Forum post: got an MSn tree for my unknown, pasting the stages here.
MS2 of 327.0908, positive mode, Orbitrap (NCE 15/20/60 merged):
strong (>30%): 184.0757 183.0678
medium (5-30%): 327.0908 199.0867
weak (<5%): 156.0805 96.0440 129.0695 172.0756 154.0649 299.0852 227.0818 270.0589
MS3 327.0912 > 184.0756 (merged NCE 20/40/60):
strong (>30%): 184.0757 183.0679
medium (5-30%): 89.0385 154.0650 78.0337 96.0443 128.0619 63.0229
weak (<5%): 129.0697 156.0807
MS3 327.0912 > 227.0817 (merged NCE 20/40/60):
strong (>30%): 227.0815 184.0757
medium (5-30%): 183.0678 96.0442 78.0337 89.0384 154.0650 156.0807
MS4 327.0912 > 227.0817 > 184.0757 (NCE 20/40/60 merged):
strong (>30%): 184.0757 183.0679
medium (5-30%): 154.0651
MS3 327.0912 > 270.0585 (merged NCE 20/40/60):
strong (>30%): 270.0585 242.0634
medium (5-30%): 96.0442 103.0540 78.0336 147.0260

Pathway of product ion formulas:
C16H15N4O2S+ -(C4H5N3OS)-> C12H10NO+
C16H15N4O2S+ -(C3H4N2S)-> C13H11N2O2+ -(CHNO)-> C12H10NO+
{"adduct": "[M+H]+", "formula": "C16H14N4O2S", "smiles": "c1(CNC(=O)c2snnc2C)cccc(Oc2ccccn2)c1"}
